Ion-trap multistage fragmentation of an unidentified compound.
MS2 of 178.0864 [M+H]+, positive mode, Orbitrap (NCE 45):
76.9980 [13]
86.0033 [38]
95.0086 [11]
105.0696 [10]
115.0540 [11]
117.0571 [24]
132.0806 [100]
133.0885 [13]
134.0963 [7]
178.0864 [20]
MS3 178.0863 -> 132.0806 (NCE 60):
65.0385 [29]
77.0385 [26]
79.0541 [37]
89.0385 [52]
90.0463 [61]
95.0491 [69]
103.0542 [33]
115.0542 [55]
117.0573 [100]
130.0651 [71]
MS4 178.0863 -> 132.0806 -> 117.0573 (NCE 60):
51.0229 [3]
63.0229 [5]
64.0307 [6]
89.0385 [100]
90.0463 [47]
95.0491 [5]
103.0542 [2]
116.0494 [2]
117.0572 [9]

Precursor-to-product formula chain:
C10H12NO2+ -(CH2O2)-> C9H10N+ -(CH3)-> C8H7N+
1. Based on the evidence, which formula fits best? C10H11NO2
2. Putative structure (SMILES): O=C(O)Cc1ccc2c(c1)NCC2
